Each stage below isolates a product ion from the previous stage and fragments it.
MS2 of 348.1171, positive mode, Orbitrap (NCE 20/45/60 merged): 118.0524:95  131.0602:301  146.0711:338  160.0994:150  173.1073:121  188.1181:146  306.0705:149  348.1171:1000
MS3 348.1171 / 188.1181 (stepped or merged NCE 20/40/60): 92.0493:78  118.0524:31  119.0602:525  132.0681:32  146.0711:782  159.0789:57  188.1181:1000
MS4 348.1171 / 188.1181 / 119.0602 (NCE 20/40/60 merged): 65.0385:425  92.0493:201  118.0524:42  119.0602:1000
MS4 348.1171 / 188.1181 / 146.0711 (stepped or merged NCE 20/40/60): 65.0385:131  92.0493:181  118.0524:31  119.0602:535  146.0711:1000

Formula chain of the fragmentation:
C17H19FN3O2S+, minus C6H5FO2S gives C11H14N3+, minus C4H7N gives C7H7N2+
C17H19FN3O2S+, minus C6H5FO2S gives C11H14N3+, minus C3H6 gives C8H8N3+
- What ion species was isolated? [M+H]+
- Formula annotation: C17H18FN3O2S
- Name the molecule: 4-FLUORO-N-[(1-PROPYL-1H-1,3-BENZODIAZOL-5-YL)METHYL]BENZENE-1-SULFONAMIDE
- What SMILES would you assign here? CCCn1cnc2cc(CNS(=O)(=O)c3ccc(F)cc3)ccc21
